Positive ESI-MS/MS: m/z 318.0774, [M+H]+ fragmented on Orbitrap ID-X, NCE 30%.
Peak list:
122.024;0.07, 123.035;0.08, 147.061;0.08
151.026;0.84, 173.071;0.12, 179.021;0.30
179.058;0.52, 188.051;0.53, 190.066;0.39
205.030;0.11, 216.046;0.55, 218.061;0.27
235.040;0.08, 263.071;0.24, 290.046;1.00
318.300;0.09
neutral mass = 317.0700
precursor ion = C16H13FNO5+
fragments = 290.046 C14H9FNO5+, 218.061 C12H9FNO2+, 216.046 C12H7FNO2+, 179.058 C9H9NO3+, 179.021 C8H5NO4+, 151.026 C7H5NO3+, 122.024 C6H4NO2+
neutral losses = C2H4 (ethylene) to 290.046
formula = C16H12FNO5
rdbe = 11
groups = ester; benzene ring; furan; aryl fluoride
smiles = CCOC(=O)c1cc(-c2ccc(Oc3ccc(F)cc3)o2)on1
